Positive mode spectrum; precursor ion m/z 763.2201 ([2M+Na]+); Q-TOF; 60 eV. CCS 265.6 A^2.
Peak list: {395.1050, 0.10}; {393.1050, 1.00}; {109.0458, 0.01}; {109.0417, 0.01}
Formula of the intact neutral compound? C20H19FN2O2S
Elemental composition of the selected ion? C40H38F2N4NaO4S2+
Structure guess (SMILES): CCN(CC(=O)NCc1ccc(F)cc1)C(=O)c1cc2ccccc2s1
